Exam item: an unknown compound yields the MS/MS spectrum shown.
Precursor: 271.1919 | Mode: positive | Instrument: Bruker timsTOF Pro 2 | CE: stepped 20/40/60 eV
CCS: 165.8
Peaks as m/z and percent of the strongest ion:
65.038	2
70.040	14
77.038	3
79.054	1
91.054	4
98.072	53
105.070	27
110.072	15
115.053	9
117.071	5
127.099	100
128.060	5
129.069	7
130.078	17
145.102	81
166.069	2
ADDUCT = [M+H]+
FORMULA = C16H22N4
SMILES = CCn1cnnc1CNC1c2cc(C)ccc2CC1C
